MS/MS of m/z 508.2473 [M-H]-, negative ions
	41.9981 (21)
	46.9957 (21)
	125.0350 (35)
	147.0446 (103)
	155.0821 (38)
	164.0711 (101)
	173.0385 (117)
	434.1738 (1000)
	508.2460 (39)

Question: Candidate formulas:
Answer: C24H41ClFNO7 (-1.9 ppm), C25H39N3O6S (-2.7 ppm), C25H45ClFNO2S2 (-3.6 ppm), C16H39ClF2N9O3P (-4.8 ppm); 100 CHNOPSFCl formulas within 5 ppm
Question: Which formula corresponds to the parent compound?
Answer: C25H39N3O6S
Question: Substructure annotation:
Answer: carboxylic acid; amide; carbamate; thioether; benzene ring
Question: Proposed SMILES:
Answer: O=C(NC(CC(C)C)C(=O)NC(Cc1ccccc1)C(=O)O)C(CCSC)NC(=O)OC(C)(C)C
Question: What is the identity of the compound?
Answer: Boc-Met-Leu-Phe-OH
Question: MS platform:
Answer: Orbitrap ID-X
Question: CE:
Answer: merged NCE 15/20/60
